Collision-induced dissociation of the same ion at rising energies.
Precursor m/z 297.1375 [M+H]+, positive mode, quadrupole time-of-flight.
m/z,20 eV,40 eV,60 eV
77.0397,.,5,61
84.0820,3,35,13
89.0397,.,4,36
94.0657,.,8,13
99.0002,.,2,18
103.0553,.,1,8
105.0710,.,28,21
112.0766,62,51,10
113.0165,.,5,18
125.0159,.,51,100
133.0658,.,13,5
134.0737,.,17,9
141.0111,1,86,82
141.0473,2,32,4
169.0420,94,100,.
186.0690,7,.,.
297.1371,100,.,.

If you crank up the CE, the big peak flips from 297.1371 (C15H22ClN2O2+) to 125.0159 (C7H6Cl+).
Fragments: 169.0420 C9H10ClO+; 141.0473 C8H10Cl+; 141.0111 C7H6ClO+; 133.0658 C9H9O+; 125.0159 C7H6Cl+; 113.0165 C6H6Cl+; 112.0766 C6H10NO+; 105.0710 C8H9+
Formula: C15H21ClN2O2
Smiles: CCOc1cc(Cl)ccc1CNC(=O)C1CCNCC1
